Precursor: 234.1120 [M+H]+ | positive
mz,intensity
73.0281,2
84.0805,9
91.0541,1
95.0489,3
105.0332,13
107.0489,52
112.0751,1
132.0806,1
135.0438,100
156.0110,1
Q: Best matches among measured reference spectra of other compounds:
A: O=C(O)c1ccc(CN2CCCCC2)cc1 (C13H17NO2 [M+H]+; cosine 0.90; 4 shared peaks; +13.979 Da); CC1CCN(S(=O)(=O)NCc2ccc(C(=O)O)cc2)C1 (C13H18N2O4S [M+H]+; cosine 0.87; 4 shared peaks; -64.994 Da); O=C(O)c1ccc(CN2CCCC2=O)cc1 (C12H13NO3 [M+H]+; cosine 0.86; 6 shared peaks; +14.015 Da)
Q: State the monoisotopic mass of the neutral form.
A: 233.1052
Q: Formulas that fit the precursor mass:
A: C11H17F2NS (-1.1 ppm), C8H16ClN5O (+1.7 ppm), C13H15NO3 (-2.0 ppm), C8H15F4NO2 (+3.6 ppm), C6H15N7OS (-5.0 ppm); 7 CHNOPSFCl formulas within 5 ppm
Q: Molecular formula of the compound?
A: C13H15NO3
Q: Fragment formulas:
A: 135.0438 C8H7O2+; 107.0489 C7H7O+; 105.0332 C7H5O+; 84.0805 C5H10N+
Q: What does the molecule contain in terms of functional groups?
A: carboxylic acid, lactam, benzene ring
Q: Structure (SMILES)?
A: O=C(O)c1ccc(CN2CCCCC2=O)cc1
Q: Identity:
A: 4-[(2-oxopiperidin-1-yl)methyl]benzoic acid
Q: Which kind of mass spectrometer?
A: Orbitrap ID-X
Q: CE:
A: 45% (normalized)
